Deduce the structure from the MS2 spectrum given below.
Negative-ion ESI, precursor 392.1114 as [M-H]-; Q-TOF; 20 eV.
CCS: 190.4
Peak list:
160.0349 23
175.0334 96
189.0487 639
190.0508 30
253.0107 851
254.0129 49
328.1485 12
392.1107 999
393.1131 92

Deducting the [M-H]- adduct from the precursor gives 392.1114 + 1.0073 = 393.1187 Da.
Elemental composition C18H23N3O3S2 (+1.5 ppm, RDBE 9), picked from 141 formulas within 10 ppm.
Here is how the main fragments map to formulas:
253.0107 C10H9N2O2S2-, loss of C8H13NO
175.0334 C9H7N2S-, loss of C9H15NO3S
Match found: C18H23N3O3S2 / CC1CCC(NC(=O)CS(=O)(=O)Cc2nnc(-c3ccccc3)s2)CC1
